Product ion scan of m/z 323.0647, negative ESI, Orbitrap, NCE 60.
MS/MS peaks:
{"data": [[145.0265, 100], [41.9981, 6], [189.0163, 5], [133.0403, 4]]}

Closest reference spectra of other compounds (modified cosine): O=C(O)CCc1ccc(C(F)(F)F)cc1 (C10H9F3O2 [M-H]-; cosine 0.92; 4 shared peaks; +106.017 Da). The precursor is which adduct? [M-H]-. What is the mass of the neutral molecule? 324.0722. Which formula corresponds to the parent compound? C15H11F3N2O3. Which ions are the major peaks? 145.0265 C7H4F3-; 133.0403 C7H5N2O-; 41.9981 CNO-. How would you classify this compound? Trifluoromethylbenzenes. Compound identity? 2-((6-Methylpyridin-2-yl)carbamoyl)-5-(trifluoromethyl)benzoic acid. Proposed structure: Cc1cccc(NC(=O)c2ccc(C(F)(F)F)cc2C(=O)O)n1.
